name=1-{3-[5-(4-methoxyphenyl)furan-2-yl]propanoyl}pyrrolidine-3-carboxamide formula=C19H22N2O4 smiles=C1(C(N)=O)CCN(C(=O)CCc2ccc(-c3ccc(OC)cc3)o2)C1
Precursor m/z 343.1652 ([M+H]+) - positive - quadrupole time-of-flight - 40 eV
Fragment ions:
strong (>30%): 187.0761 [C12H11O2+]
medium (5-30%): 86.0603 [C4H8NO+] 98.0602 [C5H8NO+] 115.0871 [C5H11N2O+] 135.0437 [C8H7O2+] 144.0566 [C10H8O+] 159.0810 [C11H11O+] 201.0919 [C13H13O2+]
weak (<5%): 158.0730 [C11H10O+] 172.0535 [C11H8O2+] 173.0966 [C12H13O+]
Ion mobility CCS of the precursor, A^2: 187.0
